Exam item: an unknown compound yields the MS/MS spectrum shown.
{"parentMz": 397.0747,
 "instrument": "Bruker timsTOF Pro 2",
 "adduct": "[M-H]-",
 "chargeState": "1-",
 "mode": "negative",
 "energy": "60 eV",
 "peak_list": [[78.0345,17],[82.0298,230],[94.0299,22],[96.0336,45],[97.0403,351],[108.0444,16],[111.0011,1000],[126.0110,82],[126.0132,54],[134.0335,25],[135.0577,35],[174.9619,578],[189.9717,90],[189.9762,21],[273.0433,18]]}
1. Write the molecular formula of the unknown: C16H19ClN4O4S
2. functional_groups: amide, tertiary amine, sulfonamide, benzene ring, piperazine, aryl chloride
3. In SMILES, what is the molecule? Cc1cc(NC(=O)CN2CCN(S(=O)(=O)c3ccc(Cl)cc3)CC2)no1
4. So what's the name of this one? 2-[4-(4-chlorobenzenesulfonyl)piperazin-1-yl]-N-(5-methyl-1,2-oxazol-3-yl)acetamide
